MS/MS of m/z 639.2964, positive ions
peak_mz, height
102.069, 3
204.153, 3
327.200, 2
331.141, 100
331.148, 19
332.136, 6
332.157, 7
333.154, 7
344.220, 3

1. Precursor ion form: [2M+Na]+
2. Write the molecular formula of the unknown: C19H20N2O2
3. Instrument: Bruker timsTOF Pro 2
4. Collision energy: 20/40/60 eV combined
5. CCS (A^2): 254.3
